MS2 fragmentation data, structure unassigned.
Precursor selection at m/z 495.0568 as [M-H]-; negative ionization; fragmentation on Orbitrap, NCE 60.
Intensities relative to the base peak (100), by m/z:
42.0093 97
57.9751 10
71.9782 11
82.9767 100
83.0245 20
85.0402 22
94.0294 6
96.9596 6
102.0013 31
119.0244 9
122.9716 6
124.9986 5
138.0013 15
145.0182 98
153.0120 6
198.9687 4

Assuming [M-H]-, subtracting the adduct gives 495.0568 + 1.0073 = 496.0641 Da for the neutral.
Candidate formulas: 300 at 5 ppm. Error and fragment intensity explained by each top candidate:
C13H20F3N4O9PS 0.0 ppm, 100%
C18H14F6N4O4S +0.2 ppm, 100%
C15H18F2N6O7S2 -1.1 ppm, 100%
Although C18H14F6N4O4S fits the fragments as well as C15H18F2N6O7S2 does, the formula is C15H18F2N6O7S2 (-1.1 ppm, RDBE 9).
Peak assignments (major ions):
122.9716 C3HF2OS-, loss of C12H16N6O6S
96.9596 HO4S-, loss of C15H16F2N6O3S
94.0294 C5H4NO-, loss of C10H13F2N5O6S2
85.0402 C3H5N2O-, loss of C12H12F2N4O6S2
83.0245 C3H3N2O-, loss of C12H14F2N4O6S2
82.9767 CHF2S-, loss of C14H16N6O7S
57.9751 CNS-, loss of C14H17F2N5O7S
Substructures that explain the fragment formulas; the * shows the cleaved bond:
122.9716 *C(=O)CSC(F)F
82.9767 *SC(F)F
Ontology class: Amino acids, peptides, and analogues
Result: Flomoxef | C15H18F2N6O7S2 | COC1(NC(=O)CSC(F)F)C(=O)N2C(C(=O)O)=C(CSc3nnnn3CCO)COC21
